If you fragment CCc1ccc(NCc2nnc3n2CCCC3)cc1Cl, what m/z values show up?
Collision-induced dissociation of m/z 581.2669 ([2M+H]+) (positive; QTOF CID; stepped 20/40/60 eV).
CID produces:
# mid-size peaks (5-30%)
136.087 [C7H10N3+]
# big peaks (above 30% of base peak)
124.087 [C6H10N3+]; 291.137 [C15H20ClN4+]
